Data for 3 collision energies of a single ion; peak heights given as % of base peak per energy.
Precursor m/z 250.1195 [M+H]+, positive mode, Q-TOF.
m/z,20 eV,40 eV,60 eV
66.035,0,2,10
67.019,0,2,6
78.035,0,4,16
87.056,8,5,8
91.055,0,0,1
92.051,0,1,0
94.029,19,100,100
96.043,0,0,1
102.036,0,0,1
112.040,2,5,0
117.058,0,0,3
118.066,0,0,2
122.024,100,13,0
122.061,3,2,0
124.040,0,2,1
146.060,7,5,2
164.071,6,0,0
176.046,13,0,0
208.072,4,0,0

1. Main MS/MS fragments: 176.046 C8H6N3O2+, 94.029 C5H4NO+, 78.035 C5H4N+, 66.035 C4H4N+
2. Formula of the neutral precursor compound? C12H15N3O3
3. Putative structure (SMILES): COCc1noc(-c2ncccc2OC(C)C)n1
